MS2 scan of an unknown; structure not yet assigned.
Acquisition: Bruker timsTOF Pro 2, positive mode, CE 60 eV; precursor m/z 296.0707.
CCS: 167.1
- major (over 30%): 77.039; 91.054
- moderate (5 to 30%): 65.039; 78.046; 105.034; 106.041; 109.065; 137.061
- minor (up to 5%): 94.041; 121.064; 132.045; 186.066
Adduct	[M+H]+
Formula	C12H13N3O4S
Smiles	COc1ccc(S(=O)(=O)Nc2ccc(O)nn2)cc1C
